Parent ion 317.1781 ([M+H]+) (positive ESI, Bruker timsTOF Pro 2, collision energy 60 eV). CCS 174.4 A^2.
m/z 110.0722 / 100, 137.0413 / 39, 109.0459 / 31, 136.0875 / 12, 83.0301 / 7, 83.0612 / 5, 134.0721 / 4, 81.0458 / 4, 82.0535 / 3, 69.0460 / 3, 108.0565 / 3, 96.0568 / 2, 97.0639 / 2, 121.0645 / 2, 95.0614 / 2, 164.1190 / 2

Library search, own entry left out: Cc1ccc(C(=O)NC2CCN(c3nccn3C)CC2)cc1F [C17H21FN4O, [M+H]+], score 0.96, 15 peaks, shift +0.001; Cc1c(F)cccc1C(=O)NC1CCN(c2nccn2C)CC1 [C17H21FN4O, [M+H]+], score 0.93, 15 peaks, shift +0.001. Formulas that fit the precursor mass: C19H25ClN2 (+0.6 ppm), C17H21FN4O (+2.8 ppm), C13H27ClF2N2O2 (-6.6 ppm), C11H26ClFN4O3 (+9.7 ppm); 24 CHNOPSFCl formulas within 10 ppm. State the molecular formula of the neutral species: C17H21FN4O. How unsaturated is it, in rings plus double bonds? 9. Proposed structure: Cc1cccc(C(=O)NC2CCN(c3nccn3C)CC2)c1F. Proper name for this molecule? 2-fluoro-3-methyl-N-[1-(1-methyl-1H-imidazol-2-yl)piperidin-4-yl]benzamide.
